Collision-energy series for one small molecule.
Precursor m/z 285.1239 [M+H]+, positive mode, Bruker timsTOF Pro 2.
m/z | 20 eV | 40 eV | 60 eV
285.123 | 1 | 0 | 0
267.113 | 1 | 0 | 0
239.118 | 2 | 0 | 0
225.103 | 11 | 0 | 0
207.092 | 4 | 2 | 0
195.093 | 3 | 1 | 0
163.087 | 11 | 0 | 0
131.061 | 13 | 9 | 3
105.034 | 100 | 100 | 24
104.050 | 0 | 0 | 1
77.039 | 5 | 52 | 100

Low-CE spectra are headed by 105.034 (C7H5O+); high-CE spectra are headed by 77.039 (C6H5+).
Top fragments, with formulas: 225.103 C14H13N2O+, 163.087 C9H11N2O+, 131.061 C8H7N2+, 105.034 C7H5O+, 77.039 C6H5+. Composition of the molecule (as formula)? C16H16N2O3. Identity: N-[2-(2-methoxyacetamido)phenyl]benzamide. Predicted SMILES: COCC(=O)Nc1ccccc1NC(=O)c1ccccc1.
